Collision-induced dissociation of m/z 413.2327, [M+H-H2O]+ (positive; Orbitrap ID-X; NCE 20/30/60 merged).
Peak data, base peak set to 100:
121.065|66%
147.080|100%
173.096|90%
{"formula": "C25H34O6", "fragments": "173.096 C12H13O+, 147.080 C10H11O+, 121.065 C8H9O+", "rdbe": "9", "name": "budesonide", "smiles": "CCCC1OC2CC3C4CCC5=CC(=O)C=CC5(C)C4C(O)CC3(C)C2(C(=O)CO)O1"}
